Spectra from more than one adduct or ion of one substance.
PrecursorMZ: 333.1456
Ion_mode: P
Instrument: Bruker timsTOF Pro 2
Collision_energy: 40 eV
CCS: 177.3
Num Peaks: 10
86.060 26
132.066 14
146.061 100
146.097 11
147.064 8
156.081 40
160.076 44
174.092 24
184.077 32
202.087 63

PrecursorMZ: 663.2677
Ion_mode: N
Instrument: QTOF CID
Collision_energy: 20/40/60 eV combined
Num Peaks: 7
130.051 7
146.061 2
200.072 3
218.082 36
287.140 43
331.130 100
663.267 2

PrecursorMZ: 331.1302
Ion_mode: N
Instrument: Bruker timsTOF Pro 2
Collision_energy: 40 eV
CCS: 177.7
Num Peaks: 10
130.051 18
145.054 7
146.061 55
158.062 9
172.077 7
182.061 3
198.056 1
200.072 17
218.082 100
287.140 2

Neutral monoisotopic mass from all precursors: 332.1383 from 333.1456 as [M+H]+; 332.1375 from 663.2677 as [2M-H]-; 332.1375 from 331.1302 as [M-H]-.
formula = C17H20N2O5
fragments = from the [M+H]+ precursor, 202.087 C12H12NO2+, 184.077 C12H10NO+, 160.076 C10H10NO+, 156.081 C11H10N+, 146.061 C9H8NO+
smiles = O=C1Cc2cc(CCCC(=O)N3CCOCC3C(=O)O)ccc2N1
name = 4-[4-(2-oxo-2,3-dihydro-1H-indol-5-yl)butanoyl]morpholine-3-carboxylic acid
